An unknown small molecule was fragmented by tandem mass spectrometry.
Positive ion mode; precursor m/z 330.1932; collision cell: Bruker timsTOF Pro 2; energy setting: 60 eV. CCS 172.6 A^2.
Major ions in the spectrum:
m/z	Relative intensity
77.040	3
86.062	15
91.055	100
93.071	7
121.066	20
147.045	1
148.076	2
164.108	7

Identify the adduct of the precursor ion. [M+H]+
Monoisotopic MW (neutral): 329.1852
Which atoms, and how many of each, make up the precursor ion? C17H24N5O2+
For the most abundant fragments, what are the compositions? 164.108 C10H14NO+; 121.066 C8H9O+; 93.071 C7H9+; 91.055 C7H7+; 86.062 C4H8NO+
Can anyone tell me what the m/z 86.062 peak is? C4H8NO+
What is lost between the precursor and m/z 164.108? C7H10N4O
Diagnostic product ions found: 91.055 = benzyl/tropylium; 77.040 = phenyl
Molecular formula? C17H23N5O2
Rings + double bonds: 9
Functional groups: amide; secondary amine; benzene ring
Structure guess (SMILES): CN(C)C(=O)COc1ccccc1CNC1CCc2ncnn2C1
